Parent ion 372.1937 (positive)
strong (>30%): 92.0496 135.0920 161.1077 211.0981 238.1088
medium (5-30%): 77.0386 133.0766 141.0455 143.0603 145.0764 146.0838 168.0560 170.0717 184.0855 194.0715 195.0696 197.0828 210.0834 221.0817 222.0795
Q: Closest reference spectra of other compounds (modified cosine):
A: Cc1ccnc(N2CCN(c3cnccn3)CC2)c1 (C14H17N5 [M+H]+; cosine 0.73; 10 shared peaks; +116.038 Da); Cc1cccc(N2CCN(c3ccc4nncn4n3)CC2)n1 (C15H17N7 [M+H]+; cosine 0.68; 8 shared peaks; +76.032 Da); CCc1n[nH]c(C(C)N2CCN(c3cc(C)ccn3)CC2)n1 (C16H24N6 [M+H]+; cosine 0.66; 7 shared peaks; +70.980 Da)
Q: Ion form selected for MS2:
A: [M+H]+
Q: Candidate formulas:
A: C17H32ClF2NOS (+0.8 ppm), C21H21N7 (+1.6 ppm), C18H27F2N3OS (+5.7 ppm), C15H34NO5PS (-8.4 ppm); 60 CHNOPSFCl formulas within 10 ppm
Q: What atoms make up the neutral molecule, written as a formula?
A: C21H21N7
Q: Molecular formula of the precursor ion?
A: C21H22N7+
Q: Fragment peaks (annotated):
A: 238.1088 C13H12N5+, 161.1077 C10H13N2+, 146.0838 C9H10N2+, 145.0764 C9H9N2+, 135.0920 C8H11N2+, 133.0766 C8H9N2+, 92.0496 C6H6N+, 77.0386 C6H5+
Q: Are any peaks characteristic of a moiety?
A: 77.0386 = phenyl
Q: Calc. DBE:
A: 15
Q: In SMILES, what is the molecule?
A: Cc1ccnc(N2CCN(c3ncnc4c3cnn4-c3ccccc3)CC2)c1
Q: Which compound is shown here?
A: 1-(4-methylpyridin-2-yl)-4-{1-phenyl-1H-pyrazolo[3,4-d]pyrimidin-4-yl}piperazine
Q: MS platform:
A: Bruker timsTOF Pro 2
Q: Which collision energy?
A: 60 eV
Q: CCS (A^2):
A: 191.3
